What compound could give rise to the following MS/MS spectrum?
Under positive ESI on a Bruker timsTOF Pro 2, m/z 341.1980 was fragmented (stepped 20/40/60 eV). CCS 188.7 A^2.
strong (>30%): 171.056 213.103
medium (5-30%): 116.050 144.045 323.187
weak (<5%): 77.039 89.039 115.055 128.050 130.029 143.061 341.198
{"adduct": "[M+H]+", "neutral_mass": "340.1899", "precursor_ion": "C19H25N4O2+", "fragments": "323.187 C19H23N4O+; 213.103 C13H13N2O+; 171.056 C10H7N2O+; 77.039 C6H5+", "diagnostic_ions": "77.039 = phenyl", "formula": "C19H24N4O2", "rdbe": "10", "smiles": "CC(C)n1ncc(C(=O)NCC2CCCC(=O)N2)c1-c1ccccc1"}
